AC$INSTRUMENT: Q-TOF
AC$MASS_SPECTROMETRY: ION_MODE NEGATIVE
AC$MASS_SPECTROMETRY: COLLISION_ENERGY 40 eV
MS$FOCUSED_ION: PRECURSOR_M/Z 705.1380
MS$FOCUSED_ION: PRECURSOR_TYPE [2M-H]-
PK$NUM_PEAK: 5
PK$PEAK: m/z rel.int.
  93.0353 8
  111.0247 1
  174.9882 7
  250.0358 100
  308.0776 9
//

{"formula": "C16H16FNO5S", "groups": "carboxylic acid; alcohol; aniline nitrogen; sulfonamide; benzene ring; aryl fluoride", "smiles": "CC(O)CN(c1ccccc1)S(=O)(=O)c1ccc(F)c(C(=O)O)c1"}
